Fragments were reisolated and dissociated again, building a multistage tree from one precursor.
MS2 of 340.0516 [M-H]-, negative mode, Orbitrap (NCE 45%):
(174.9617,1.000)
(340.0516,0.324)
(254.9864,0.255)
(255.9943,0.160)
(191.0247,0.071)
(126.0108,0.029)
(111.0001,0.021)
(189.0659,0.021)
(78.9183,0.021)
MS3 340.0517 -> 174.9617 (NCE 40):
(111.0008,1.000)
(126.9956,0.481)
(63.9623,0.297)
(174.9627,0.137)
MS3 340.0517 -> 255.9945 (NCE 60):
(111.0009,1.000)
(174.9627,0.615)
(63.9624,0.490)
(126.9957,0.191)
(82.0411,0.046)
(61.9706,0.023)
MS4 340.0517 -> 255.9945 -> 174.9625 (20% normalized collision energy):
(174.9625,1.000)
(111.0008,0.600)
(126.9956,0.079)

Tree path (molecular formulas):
C14H15ClN3O3S- -(C8H11N3O)-> C6H4ClO2S-
C14H15ClN3O3S- -(C5H8O)-> C9H7ClN3O2S- -(C3H3N3)-> C6H4ClO2S-
Formula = C14H16ClN3O3S
Smiles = c1nn(C2CCOCC2)cc1NS(=O)(=O)c1cccc(Cl)c1
